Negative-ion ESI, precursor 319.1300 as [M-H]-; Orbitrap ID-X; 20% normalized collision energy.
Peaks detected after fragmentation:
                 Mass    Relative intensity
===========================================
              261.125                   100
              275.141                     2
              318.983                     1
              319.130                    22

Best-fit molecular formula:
C16H20N2O5
Fragment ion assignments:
261.125 C14H17N2O3-
Annotated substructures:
carboxylic acid; amide; benzene ring
Structure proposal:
NC(=O)C1CCCC(NC(=O)c2ccc(OCC(=O)O)cc2)C1
